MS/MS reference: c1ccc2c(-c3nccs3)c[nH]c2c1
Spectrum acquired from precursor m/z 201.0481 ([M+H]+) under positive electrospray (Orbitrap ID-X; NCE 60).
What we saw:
{"ms2": [[58.995, 999], [142.053, 244], [201.048, 215, "C11H9N2S+"], [160.022, 135], [143.060, 122], [116.049, 99, "C8H6N+"], [117.057, 72, "C8H7N+"], [168.068, 72], [174.038, 67], [57.987, 64], [130.065, 58], [173.030, 44], [200.041, 42, "C11H8N2S+"], [148.022, 20]]}
